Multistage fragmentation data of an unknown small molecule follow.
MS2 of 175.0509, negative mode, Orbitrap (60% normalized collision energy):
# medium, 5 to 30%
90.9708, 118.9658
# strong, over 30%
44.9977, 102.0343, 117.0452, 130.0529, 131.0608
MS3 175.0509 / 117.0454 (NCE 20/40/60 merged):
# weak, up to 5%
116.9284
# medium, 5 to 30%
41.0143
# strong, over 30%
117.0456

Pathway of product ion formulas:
C9H7N2O2-, minus C2H2O2 gives C7H5N2-
Give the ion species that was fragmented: [M-H]-
Predicted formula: C9H8N2O2
Structure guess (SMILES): Cn1cnc2cccc(C(=O)O)c21
